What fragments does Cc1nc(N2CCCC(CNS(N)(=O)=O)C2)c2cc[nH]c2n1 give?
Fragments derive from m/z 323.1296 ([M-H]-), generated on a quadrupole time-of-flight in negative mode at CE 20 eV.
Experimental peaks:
323.124:5 C13H19N6O2S- / 306.099:4 C13H16N5O2S- / 244.156:98 / 242.141:100 / 213.118:9 / 167.052:5 / 77.965:21 NO2S-
CCS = 200.5
